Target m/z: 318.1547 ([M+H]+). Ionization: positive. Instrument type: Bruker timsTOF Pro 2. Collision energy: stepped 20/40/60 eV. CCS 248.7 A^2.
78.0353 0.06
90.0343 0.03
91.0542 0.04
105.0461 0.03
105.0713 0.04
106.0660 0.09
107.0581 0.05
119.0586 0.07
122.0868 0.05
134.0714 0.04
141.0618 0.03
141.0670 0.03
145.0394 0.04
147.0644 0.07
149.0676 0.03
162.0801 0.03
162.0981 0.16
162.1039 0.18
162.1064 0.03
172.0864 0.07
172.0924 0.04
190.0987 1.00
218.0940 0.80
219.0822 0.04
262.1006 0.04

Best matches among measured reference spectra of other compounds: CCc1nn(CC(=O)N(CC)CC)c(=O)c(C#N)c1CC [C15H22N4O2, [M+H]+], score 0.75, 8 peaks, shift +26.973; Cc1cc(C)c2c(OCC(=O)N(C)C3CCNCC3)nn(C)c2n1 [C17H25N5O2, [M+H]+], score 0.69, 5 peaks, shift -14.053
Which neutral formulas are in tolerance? C14H23NO7 (-0.1 ppm), C10H19F4N5O2 (-0.2 ppm), C11H23F3N3O2P (-1.8 ppm), C15H19N5O3 (-4.3 ppm), C12H26ClF2N3S (-9.4 ppm); 32 CHNOPSFCl formulas within 10 ppm
What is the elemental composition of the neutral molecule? C15H19N5O3
Structure, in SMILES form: C=CCNC(=O)NC(=O)Cn1nc(CC)c(CC)c(C#N)c1=O
